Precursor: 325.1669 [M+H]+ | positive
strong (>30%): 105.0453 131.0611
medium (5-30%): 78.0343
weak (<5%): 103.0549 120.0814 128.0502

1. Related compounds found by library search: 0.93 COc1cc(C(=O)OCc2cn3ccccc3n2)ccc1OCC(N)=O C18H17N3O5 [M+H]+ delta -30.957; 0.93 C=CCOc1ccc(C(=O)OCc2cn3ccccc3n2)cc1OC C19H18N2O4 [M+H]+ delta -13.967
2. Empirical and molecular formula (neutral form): C18H20N4O2
3. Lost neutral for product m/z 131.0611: C10H14N2O2
4. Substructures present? methoxy; urea; benzene ring; pyridine; imidazole
5. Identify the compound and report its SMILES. O(C)C(CNC(=O)NCc1cn2ccccc2n1)c1ccccc1
6. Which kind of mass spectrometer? Bruker timsTOF Pro 2
7. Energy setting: 60 eV
8. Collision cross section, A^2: 179.6
